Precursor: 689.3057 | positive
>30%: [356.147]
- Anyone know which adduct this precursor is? [2M+Na]+
- Neutral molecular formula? C18H23NO5
- Ion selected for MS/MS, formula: C36H46N2NaO10+
- Product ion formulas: 356.147 C18H23NNaO5+
- MS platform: Bruker timsTOF Pro 2
- Collision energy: 40 eV
- Collision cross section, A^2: 252.5
